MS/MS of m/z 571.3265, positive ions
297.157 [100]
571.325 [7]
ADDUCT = [2M+Na]+
NEUTRAL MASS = 274.1681
FORMULA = C16H22N2O2
RDBE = 7
INSTRUMENT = Bruker timsTOF Pro 2
COLLISION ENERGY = 20 eV
CCS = 245.8
